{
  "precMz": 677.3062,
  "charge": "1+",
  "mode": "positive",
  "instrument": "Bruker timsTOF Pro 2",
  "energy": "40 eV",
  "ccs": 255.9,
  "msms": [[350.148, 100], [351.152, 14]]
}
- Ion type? [2M+Na]+
- Which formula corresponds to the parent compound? C18H21N3O3
- Note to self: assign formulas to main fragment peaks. 350.148 C18H21N3NaO3+
